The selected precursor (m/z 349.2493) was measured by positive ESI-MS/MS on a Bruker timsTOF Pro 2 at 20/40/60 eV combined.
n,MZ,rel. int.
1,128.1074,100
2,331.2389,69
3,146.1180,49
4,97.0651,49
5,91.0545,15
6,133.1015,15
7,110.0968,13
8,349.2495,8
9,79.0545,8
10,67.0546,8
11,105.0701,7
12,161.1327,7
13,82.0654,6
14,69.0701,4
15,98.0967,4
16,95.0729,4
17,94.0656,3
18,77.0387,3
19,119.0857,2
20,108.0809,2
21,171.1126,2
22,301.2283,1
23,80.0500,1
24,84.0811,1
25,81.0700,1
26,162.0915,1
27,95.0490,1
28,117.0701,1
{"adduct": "[M+H]+", "candidate_formulas": "C17H33FN2O4 (-1.2 ppm), C20H32N2O3 (+2.1 ppm), C15H30F2N6O (-8.3 ppm); 17 CHNOPSFCl formulas within 10 ppm", "formula": "C20H32N2O3", "neutral_losses": "H2O (water) to 331.2389", "diagnostic_ions": "91.0545 = benzyl/tropylium", "groups": "alcohol; urea; benzene ring", "smiles": "CC(Cc1ccc(C(C)C)cc1)NC(=O)N(C)CC1(O)CCOCC1", "name": "1-[(4-hydroxyoxan-4-yl)methyl]-1-methyl-3-{1-[4-(propan-2-yl)phenyl]propan-2-yl}urea"}
